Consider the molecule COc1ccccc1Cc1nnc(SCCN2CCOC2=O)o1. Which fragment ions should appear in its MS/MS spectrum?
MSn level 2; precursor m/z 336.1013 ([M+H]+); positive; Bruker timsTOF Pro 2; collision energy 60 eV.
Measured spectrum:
mz,intensity
68.050,4
70.066,64
91.055,25
114.056,100
121.065,6
